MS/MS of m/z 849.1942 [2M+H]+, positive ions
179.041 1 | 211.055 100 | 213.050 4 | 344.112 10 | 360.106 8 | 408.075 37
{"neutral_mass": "424.0929", "formula": "C17H15F3N6O2S", "fragments": "344.112 C17H13F3N5+", "smiles": "c1cc(-n2nnnc2CN2CCc3cc(S(N)(=O)=O)ccc32)ccc1C(F)(F)F", "instrument": "Bruker timsTOF Pro 2", "collision_energy": "40 eV", "ccs": "273.3"}
